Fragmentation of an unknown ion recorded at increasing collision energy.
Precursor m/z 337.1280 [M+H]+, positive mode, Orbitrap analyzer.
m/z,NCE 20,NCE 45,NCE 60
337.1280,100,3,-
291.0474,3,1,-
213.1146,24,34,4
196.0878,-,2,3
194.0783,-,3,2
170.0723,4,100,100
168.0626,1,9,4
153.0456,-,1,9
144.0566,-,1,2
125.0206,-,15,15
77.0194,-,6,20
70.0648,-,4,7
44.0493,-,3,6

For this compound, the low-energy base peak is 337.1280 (C13H17F4N4O2+) and the high-energy base peak is 170.0723 (C7H9FN3O+).
{"fragments": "213.1146 C9H14FN4O+; 170.0723 C7H9FN3O+; 125.0206 C4H4F3O+; 77.0194 C3H3F2+", "formula": "C13H16F4N4O2", "smiles": "C(CC(F)(F)F)C(=O)N1CCN(c2nc(C)c(F)c(=O)[nH]2)CC1", "name": "5-fluoro-6-methyl-2-[4-(4,4,4-trifluorobutanoyl)piperazin-1-yl]-3,4-dihydropyrimidin-4-one"}
